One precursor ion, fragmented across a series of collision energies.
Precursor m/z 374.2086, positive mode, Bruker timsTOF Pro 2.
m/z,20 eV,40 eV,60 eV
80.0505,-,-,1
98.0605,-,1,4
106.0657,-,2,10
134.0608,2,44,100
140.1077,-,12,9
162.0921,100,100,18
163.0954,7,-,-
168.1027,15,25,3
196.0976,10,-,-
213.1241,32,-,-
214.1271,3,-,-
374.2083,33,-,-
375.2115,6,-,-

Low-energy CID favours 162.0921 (C10H12NO+), whereas high-energy CID favours 134.0608 (C8H8NO+).
1. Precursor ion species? [M+H]+
2. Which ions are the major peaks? 213.1241 C10H17N2O3+, 168.1027 C9H14NO2+, 162.0921 C10H12NO+, 140.1077 C8H14NO+, 134.0608 C8H8NO+
3. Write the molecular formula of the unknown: C20H27N3O4
4. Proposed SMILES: O=C(NC1CCCOC1c1ccncc1)C1CCC(C(=O)N2CCCC2)O1
